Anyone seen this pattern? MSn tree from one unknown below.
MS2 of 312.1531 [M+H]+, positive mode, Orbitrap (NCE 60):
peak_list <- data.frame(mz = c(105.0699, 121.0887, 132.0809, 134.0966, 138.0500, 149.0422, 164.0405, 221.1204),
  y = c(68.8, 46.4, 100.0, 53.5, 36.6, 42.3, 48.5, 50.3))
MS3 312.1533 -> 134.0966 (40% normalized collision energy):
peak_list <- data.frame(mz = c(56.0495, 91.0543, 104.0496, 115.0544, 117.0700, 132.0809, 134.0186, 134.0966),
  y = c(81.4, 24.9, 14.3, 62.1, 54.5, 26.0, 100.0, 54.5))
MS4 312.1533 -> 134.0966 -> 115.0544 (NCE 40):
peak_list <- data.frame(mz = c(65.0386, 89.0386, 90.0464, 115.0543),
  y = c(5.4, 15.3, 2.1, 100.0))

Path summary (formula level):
C18H22N3S+ -(C9H10N2S)-> C9H12N+ -(H5N)-> C9H7+
{"formula": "C18H21N3S", "smiles": "CCC1(c2ccccc2)NC(=S)N(c2ccc(C)c(C)c2)N1"}
